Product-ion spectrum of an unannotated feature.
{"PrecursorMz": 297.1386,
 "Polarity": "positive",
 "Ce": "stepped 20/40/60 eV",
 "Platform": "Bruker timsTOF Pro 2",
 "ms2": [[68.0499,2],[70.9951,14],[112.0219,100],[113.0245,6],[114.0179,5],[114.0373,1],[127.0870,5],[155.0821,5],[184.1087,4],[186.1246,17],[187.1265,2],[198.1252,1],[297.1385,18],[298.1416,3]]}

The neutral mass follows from [M+H]+ as 297.1386 - 1.0073 = 296.1313 Da.
26 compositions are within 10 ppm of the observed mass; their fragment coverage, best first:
C10H21FN4O3S -1.7 ppm, 94%
C13H20N4O2S +2.1 ppm, 94%
C11H25N2O3PS -3.5 ppm, 93%
C8H21ClN8S +5.0 ppm, 75%
C10H18F2N4O4 +5.8 ppm, 27%
Equal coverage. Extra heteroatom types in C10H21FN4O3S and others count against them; C13H20N4O2S stands (+2.1 ppm, RDBE 6).
Fragments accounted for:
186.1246 C8H16N3O2+, loss of C5H5NS
184.1087 C8H14N3O2+, loss of C5H7NS
155.0821 C7H11N2O2+, loss of C6H10N2S
127.0870 C6H11N2O+, loss of C7H10N2OS
112.0219 C5H6NS+, loss of C8H15N3O2
Record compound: 5,5-dimethyl-3-(2-{methyl[(2-methyl-1,3-thiazol-5-yl)methyl]amino}ethyl)imidazolidine-2,4-dione [C13H20N4O2S] Cc1ncc(CN(C)CCN2C(=O)NC(C)(C)C2=O)s1
